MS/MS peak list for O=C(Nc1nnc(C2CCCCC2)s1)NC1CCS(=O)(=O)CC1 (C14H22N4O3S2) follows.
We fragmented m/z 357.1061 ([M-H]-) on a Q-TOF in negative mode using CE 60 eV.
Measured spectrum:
63.9620 (78) O2S-
72.9871 (1000)
93.0444 (36) C5H5N2-
121.0781 (85)
148.0434 (24) C5H10NO2S-
182.0753 (285) C8H12N3S-
182.0811 (36)
216.0454 (32)
